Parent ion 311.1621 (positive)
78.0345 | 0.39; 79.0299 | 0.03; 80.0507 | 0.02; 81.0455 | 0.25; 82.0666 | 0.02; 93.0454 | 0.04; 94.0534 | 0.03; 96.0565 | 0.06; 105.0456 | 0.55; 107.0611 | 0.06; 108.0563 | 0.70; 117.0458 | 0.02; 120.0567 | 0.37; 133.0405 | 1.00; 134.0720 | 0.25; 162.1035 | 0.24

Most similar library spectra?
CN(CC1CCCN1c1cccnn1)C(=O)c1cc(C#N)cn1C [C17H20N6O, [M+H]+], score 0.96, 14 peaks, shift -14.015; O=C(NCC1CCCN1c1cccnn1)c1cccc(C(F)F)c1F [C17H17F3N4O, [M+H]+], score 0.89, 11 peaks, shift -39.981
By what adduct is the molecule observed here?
[M+H]+
Formula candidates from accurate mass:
C13H19FN6O2 (-1.7 ppm), C16H18N6O (+2.0 ppm), C15H28ClFOS (+4.8 ppm), C18H27ClS (+8.5 ppm), C9H23N6O4P (+9.6 ppm); 33 CHNOPSFCl formulas within 10 ppm
Suggest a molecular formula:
C16H18N6O
Report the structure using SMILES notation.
Cn1cc(C#N)cc1C(=O)NCC1CCCN1c1cccnn1
Which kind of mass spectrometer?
Bruker timsTOF Pro 2
Energy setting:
60 eV
CCS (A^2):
178.4
